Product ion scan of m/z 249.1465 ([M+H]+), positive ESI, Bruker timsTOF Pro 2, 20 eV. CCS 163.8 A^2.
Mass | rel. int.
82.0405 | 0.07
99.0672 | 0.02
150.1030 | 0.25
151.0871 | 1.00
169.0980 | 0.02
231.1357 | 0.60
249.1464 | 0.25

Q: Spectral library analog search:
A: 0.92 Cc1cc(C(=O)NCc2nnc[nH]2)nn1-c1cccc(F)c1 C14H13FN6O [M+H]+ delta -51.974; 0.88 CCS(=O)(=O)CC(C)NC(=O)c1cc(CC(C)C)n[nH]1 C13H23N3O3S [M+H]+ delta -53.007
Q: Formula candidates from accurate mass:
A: C11H16N6O (+2.7 ppm), C13H22F2S (-7.3 ppm), C15H20O3 (-8.1 ppm); 11 CHNOPSFCl formulas within 10 ppm
Q: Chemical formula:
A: C11H16N6O
Q: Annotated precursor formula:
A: C11H17N6O+
Q: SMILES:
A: CC(C)Cc1cc(C(=O)NCc2nnc[nH]2)[nH]n1
